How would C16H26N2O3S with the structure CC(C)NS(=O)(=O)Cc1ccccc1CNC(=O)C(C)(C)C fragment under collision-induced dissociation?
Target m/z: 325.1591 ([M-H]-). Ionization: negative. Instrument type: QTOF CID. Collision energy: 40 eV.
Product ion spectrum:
intense:
63.963 [O2S-]	64.972 [HO2S-]	105.997 [C2H4NO2S-]	122.029 [C3H8NO2S-]
moderate:
100.077 [C5H10NO-]	103.011 [C3H5NOS-]	116.051 [C8H6N-]	121.021 [C3H7NO2S-]	202.123 [C13H16NO-]
Ion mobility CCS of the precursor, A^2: 175.3
